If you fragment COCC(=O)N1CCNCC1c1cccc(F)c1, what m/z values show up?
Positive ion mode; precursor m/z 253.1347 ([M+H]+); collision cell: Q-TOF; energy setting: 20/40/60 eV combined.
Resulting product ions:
high [>30%]: 116.071 [C5H10NO2+]
mid [5-30%]: 253.137 [C13H18FN2O2+]; 236.110 [C13H15FNO2+]; 176.088 [C11H11FN+]; 175.050; 155.060; 150.072 [C9H9FN+]; 146.054 [C10H7F+]; 138.068; 135.047 [C8H6FN+]; 133.046 [C9H6F+]; 120.037 [C8H5F+]; 118.064 [C8H8N+]; 103.054 [C8H7+]
Collision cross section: 152.1
